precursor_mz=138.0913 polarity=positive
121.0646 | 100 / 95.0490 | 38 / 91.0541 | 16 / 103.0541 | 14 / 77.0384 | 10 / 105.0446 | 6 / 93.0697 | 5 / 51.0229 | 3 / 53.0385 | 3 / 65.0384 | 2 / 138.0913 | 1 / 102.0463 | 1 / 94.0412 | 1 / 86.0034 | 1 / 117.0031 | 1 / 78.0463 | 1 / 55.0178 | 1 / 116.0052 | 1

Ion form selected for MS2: [M+H]+. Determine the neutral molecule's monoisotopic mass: 137.0841. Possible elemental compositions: C8H11NO (-0.3 ppm). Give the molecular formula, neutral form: C8H11NO. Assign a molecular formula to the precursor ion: C8H12NO+. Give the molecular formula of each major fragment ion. 121.0646 C8H9O+, 95.0490 C6H7O+, 91.0541 C7H7+. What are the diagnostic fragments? 91.0541 = benzyl/tropylium, 77.0384 = phenyl. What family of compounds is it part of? Benzenoids > Benzene and substituted derivatives > Phenethylamines. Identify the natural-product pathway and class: Alkaloids / Tyrosine alkaloids. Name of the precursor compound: tyramine. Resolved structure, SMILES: NCCc1ccc(O)cc1. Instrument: Orbitrap ID-X. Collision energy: merged NCE 15/20/60.
